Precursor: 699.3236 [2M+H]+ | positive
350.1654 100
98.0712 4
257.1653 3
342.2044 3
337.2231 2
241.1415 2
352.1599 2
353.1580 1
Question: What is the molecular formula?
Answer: C16H23N5O2S
Question: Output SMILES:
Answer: C(Nc1cccc2c1CCN(S(=O)(=O)CC)C2)c1n[nH]c(CC)n1
Question: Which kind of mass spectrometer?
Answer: Bruker timsTOF Pro 2
Question: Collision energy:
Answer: 40 eV
Question: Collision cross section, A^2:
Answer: 248.8
